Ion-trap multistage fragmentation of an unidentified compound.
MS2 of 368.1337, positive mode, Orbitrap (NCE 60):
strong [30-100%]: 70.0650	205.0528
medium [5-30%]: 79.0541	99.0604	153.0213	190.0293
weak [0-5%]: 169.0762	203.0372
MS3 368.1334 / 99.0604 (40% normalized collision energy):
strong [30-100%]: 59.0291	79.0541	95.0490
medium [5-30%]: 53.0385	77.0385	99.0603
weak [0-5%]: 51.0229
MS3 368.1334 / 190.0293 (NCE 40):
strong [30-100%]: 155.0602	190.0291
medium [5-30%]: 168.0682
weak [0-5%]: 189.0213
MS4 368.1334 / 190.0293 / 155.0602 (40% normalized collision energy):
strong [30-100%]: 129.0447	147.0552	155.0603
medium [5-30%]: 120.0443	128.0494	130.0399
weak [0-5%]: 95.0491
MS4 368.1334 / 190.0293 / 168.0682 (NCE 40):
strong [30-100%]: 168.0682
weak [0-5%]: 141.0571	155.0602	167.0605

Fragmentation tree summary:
C18H21ClF2N3O+, minus C12H13ClFN3O gives C6H8F+
1. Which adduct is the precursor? [M+H]+
2. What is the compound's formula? C18H20ClF2N3O
3. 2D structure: O=C(C1CCC(F)(F)CC1)N1CCCC1c1nc2ccc(Cl)cc2[nH]1
